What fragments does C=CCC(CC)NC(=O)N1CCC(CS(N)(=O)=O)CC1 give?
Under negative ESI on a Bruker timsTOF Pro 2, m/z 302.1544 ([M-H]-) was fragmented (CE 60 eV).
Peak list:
strong (>30%): 78.9732 79.9807 177.0704
medium (5-30%): 63.9624
